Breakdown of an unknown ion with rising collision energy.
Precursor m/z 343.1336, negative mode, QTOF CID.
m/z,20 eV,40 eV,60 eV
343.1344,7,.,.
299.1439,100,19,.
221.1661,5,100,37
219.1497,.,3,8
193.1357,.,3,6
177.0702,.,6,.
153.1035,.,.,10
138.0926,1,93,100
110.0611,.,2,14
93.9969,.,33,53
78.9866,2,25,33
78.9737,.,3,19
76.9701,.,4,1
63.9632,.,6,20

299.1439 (C14H23N2O3S-) dominates at low energy and 138.0926 (C8H12NO-) at high energy.
Adduct	[M-H]-
Fragments	299.1439 C14H23N2O3S-; 221.1661 C13H21N2O-; 153.1035 C8H13N2O-; 138.0926 C8H12NO-; 110.0611 C6H8NO-; 93.9969 CH4NO2S-; 78.9866 CH3O2S-; 78.9737 HNO2S-
Formula	C15H24N2O5S
Smiles	CS(=O)(=O)N1CCC(CNC(=O)C2(C(=O)O)CC3(CCC3)C2)C1
